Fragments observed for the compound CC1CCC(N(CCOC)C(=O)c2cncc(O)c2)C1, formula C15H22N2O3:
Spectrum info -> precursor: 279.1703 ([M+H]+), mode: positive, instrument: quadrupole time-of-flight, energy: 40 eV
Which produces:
81.0706 3 C6H9+
83.0860 3 C6H11+
94.0293 92 C5H4NO+
96.0450 15 C5H6NO+
122.0241 100 C6H4NO2+
124.0396 33 C6H6NO2+
124.1126 7 C8H14N+
150.0424 6 C7H6N2O2+
156.1390 18 C9H18NO+
165.0664 41 C8H9N2O2+
197.0928 5 C9H13N2O3+
